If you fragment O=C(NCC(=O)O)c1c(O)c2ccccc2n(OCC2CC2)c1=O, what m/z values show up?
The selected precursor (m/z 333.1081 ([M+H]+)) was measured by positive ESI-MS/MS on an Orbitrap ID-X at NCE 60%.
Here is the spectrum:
# S (above 30% of base peak)
55.0542 [C4H7+]
# M (5-30%)
130.0288 [C8H4NO+] 177.0422 [C9H7NO3+] 222.0400
# W (below 5%)
53.0386 [C4H5+] 76.0393 [C2H6NO2+] 176.0345 [C9H6NO3+] 187.0265 [C10H5NO3+]
